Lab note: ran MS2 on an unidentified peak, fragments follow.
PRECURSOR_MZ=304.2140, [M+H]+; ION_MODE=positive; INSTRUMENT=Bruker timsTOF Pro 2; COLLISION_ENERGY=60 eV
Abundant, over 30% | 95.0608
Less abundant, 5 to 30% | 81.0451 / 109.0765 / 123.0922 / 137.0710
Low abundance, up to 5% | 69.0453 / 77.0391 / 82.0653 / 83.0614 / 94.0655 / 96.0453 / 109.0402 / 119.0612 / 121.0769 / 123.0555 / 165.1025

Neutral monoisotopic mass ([M+H]+): 304.2140 - 1.0073 = 303.2067 Da
8 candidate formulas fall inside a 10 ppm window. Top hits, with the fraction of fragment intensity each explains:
C13H26FN5O2 -1.1 ppm, 90%
C16H25N5O +2.7 ppm, 100%
C14H30N3O2P -2.8 ppm, 87%
C15H30ClN3O -3.4 ppm, 6%
C13H29N5OS -8.4 ppm, 86%
Of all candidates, C16H25N5O explains the product ions best (+2.7 ppm, RDBE 7).
My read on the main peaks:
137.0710 C7H9N2O+, loss of C9H17N3
123.0922 C7H11N2+, loss of C9H15N3O
109.0765 C6H9N2+, loss of C10H17N3O
95.0608 C5H7N2+, loss of C11H19N3O
81.0451 C4H5N2+, loss of C12H21N3O
Substructure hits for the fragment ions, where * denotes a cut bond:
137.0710 *CCOC(*)c1cnn(C)c1
123.0922 *C(C)CCn1cccn1
109.0765 *C(*)CCn1cccn1
95.0608 *CCn1cccn1
Note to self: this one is CC(CCn1cccn1)NC1CCCOC1c1cnn(C)c1, C16H25N5O.
